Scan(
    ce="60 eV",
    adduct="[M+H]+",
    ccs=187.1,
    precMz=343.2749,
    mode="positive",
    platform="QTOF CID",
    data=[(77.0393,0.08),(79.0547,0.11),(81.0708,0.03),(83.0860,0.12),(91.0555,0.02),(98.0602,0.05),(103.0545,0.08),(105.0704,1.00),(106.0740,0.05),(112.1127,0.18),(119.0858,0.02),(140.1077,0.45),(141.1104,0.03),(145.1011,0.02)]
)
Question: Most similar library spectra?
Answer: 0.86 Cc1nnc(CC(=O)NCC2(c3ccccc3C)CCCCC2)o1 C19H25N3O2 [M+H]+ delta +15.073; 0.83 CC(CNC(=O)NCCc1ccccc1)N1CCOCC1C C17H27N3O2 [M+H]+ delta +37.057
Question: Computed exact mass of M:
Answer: 342.2671
Question: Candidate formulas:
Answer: C22H34N2O (+1.5 ppm), C19H35FN2O2 (-1.8 ppm), C21H39ClO (-3.9 ppm), C19H38N2OS (-8.4 ppm); 8 CHNOPSFCl formulas within 10 ppm
Question: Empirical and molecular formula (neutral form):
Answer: C22H34N2O
Question: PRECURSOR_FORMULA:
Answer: C22H35N2O+
Question: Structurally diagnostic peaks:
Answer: 77.0393 = phenyl
Question: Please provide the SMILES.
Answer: Cc1cccc(C2(CNC(=O)C3CCN(C)C(C)C3)CCCCC2)c1
